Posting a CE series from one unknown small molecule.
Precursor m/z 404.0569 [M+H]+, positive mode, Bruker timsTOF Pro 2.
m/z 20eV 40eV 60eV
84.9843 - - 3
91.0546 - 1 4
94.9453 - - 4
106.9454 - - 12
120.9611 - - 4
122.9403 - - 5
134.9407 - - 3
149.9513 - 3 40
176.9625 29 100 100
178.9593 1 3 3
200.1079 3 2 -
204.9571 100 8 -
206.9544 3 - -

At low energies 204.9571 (C6H3Cl2N2O2+) dominates the spectrum; 176.9625 (C5H3Cl2N2O+) does so at high energies.
What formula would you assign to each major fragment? 204.9571 C6H3Cl2N2O2+; 176.9625 C5H3Cl2N2O+. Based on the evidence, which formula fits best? C19H15Cl2N3O3. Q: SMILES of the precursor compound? O=C(Cn1ncc(Cl)c(Cl)c1=O)Nc1ccc(OCc2ccccc2)cc1.
